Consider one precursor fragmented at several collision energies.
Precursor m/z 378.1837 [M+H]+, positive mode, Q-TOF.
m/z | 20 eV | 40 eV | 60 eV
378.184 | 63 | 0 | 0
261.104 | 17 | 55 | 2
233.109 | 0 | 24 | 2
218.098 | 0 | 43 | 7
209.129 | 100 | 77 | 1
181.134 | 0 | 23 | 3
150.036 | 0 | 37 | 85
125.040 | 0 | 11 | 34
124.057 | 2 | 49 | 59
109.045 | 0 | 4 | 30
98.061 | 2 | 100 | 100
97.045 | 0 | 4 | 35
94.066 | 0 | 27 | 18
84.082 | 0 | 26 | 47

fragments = 261.104 C14H14FN2O2+; 233.109 C13H14FN2O+; 218.098 C13H13FNO+; 150.036 C8H5FNO+; 125.040 C7H6FO+; 124.057 C7H7FN+; 109.045 C7H6F+; 98.061 C5H8NO+
formula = C19H24FN3O4
smiles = O=C(NC(C(=O)O)c1ccccc1F)C1CCCN(C(=O)N2CCCC2)C1
